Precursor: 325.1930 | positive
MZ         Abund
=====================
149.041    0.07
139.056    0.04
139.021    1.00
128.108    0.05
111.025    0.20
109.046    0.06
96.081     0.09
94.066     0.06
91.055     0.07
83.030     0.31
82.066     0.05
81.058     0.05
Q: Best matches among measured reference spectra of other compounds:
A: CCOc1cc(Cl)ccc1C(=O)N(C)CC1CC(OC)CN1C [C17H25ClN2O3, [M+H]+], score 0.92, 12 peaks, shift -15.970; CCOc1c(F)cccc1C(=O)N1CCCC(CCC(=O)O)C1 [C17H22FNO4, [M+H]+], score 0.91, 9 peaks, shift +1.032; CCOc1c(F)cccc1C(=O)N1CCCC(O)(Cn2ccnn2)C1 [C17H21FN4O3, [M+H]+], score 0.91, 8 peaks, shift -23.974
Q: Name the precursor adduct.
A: [M+H]+
Q: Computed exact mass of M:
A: 324.1849
Q: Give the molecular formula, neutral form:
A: C17H25FN2O3
Q: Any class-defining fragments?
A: 109.046 = fluorobenzyl
Q: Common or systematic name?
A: 2-ethoxy-3-fluoro-N-{[(2S,4S)-4-methoxy-1-methylpyrrolidin-2-yl]methyl}-N-methylbenzamide
Q: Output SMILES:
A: CCOc1c(F)cccc1C(=O)N(C)CC1CC(OC)CN1C
Q: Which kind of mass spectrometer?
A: Bruker timsTOF Pro 2
Q: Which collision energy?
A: 60 eV
Q: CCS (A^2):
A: 172.3
